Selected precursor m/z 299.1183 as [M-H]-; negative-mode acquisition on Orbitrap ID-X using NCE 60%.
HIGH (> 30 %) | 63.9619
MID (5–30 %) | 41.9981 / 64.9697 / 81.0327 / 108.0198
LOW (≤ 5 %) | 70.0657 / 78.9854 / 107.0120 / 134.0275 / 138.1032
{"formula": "C12H20N4O3S", "smiles": "CC(C)(C)n1cc(NC(=O)N2CCS(=O)(=O)CC2)cn1"}
